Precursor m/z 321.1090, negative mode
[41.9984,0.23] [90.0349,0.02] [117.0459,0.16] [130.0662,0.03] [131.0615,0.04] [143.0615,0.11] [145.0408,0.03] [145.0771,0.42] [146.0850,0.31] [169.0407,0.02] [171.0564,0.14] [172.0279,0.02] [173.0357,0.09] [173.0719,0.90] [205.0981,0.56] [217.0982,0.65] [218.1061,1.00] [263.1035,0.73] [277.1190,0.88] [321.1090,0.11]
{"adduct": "[M-H]-", "neutral_mass": "322.1165", "formula": "C15H18N2O6", "precursor_ion": "C15H17N2O6-", "fragments": "277.1190 C14H17N2O4-; 263.1035 C13H15N2O4-; 218.1061 C12H14N2O2-; 217.0982 C12H13N2O2-; 173.0719 C10H9N2O-", "name": "(2-{[1-(methoxycarbonyl)-1,2,3,4-tetrahydroquinolin-6-yl]amino}-2-oxoethoxy)acetic acid", "smiles": "COC(=O)N1CCCc2cc(NC(=O)COCC(=O)O)ccc21", "instrument": "Orbitrap ID-X, MSn scans merged into one pseudo-MS2", "collision_energy": "NCE 20/40/45/60 merged"}
